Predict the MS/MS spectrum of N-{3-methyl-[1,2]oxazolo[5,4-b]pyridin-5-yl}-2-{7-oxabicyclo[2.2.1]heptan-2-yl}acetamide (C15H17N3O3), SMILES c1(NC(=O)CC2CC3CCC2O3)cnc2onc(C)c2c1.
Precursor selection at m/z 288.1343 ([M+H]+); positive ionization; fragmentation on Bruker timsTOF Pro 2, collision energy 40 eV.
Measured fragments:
77.0395 ... 10
79.0551 ... 6
81.0456 ... 29
82.0298 ... 4
91.0551 ... 10
93.0455 ... 5
93.0708 ... 14
95.0612 ... 13
95.0864 ... 5
105.0458 ... 3
109.0404 ... 39
120.0566 ... 3
121.0406 ... 4
122.0719 ... 18
123.0557 ... 5
148.0511 ... 16
150.0669 ... 100
151.0613 ... 10
176.0461 ... 10
288.1357 ... 5
